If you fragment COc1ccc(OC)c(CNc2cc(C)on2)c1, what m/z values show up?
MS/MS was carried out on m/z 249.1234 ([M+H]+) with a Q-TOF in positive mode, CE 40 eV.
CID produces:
151.0757, 21 / 121.0663, 100 / 106.0428, 6 / 91.0553, 60 / 90.0442, 12 / 78.0471, 29 / 77.0405, 7
